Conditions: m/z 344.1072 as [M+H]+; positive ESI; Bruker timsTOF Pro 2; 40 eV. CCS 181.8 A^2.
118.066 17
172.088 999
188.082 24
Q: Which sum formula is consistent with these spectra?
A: C17H17N3O3S
Q: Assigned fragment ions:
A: 172.088 C10H10N3+
Q: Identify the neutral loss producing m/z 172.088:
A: C7H8O3S
Q: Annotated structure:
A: COc1ccc(S(=O)(=O)Cc2nnc(-c3ccccc3)n2C)cc1
